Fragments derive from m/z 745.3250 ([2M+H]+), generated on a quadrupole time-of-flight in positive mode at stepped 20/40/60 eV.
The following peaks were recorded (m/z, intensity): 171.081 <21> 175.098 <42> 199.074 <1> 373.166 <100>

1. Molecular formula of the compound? C22H20N4O2
2. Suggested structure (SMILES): COc1ccc2cccc(CC(=O)Nc3cccc(-c4n[nH]c(C)n4)c3)c2c1
